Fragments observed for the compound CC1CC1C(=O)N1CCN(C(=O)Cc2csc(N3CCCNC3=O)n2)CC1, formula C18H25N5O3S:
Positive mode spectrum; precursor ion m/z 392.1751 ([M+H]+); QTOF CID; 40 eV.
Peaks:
310.1337 45 C13H20N5O2S+
306.0906 9 C14H16N3O3S+
278.0959 16 C13H16N3O2S+
224.0493 90
196.0543 100 C8H10N3OS+
168.0592 12 C7H10N3S+
87.0918 29 C4H11N2+
83.0491 24 C5H7O+
Ion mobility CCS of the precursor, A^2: 188.0
